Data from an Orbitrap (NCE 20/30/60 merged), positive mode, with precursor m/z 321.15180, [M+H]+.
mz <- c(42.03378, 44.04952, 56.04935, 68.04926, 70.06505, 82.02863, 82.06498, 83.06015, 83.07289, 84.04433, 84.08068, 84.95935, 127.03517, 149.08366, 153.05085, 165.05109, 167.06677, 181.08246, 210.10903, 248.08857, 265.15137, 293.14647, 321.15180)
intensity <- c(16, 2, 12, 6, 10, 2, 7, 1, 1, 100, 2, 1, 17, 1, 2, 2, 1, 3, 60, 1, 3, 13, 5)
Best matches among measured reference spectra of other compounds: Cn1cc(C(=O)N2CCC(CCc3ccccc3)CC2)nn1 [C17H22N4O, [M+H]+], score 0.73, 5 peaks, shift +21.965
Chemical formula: C16H18F2N4O
Informative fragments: 84.08068 = tetrahydropyridinium (piperidine type)
Sum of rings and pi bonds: 9
Identify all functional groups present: amide, benzene ring, piperidine, aryl fluoride
Candidate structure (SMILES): Cn1cc(C(=O)N2CCC(Cc3ccc(F)c(F)c3)CC2)nn1
